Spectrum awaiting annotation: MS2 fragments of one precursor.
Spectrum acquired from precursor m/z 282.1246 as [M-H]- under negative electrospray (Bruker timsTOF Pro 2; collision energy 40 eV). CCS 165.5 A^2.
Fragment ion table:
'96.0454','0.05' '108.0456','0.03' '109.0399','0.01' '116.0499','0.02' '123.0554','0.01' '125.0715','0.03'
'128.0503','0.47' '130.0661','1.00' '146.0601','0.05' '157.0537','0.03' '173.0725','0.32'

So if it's [M-H]-, the molecule itself is 282.1246 + 1.0073 = 283.1319 Da.
There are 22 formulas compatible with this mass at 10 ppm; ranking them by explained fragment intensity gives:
C16H17N3O2 -0.7 ppm, 100%
C11H18ClN7 +2.3 ppm, 100%
C9H14FN9O +4.7 ppm, 100%
Fragment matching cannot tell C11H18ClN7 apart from C16H17N3O2; the correct formula is C16H17N3O2 (-0.7 ppm, RDBE 10).
Going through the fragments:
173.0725 C10H9N2O-, loss of C6H7NO
157.0537 C10H7NO-, loss of C6H9N2O
130.0661 C9H8N-, loss of C7H8N2O2
128.0503 C9H6N-, loss of C7H10N2O2
108.0456 C6H6NO-, loss of C10H10N2O
96.0454 C5H6NO-, loss of C11H10N2O
Bond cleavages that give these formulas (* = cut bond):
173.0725 *NC(=O)Cc1c[nH]c2ccccc12
157.0537 *C(=O)Cc1c[nH]c2ccccc12
130.0661 *Cc1c[nH]c2ccccc12
128.0503 *Cc1c[nH]c2ccccc12
The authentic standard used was N-[(3,5-dimethyl-1,2-oxazol-4-yl)methyl]-2-(1H-indol-3-yl)acetamide, C16H17N3O2, SMILES Cc1noc(C)c1CNC(=O)Cc1c[nH]c2ccccc12.
